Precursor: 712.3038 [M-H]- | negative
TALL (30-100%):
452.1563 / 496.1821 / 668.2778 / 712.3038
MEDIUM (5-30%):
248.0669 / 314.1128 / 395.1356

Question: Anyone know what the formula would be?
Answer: C32H43N9O10
Question: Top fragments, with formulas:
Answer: 668.2778 C30H38N9O9-; 496.1821 C24H26N5O7-; 248.0669 C11H10N3O4-
Question: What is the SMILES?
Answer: CC(=O)NC(CCCN=C(N)N)C(=O)NC(CCC(=O)O)C(=O)NC(C(=O)NC(Cc1ccccc1)C(=O)Nc1ccc([N+](=O)[O-])cc1)C(C)O
Question: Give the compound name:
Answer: RETF
Question: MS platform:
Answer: Orbitrap ID-X
Question: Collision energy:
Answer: NCE 20
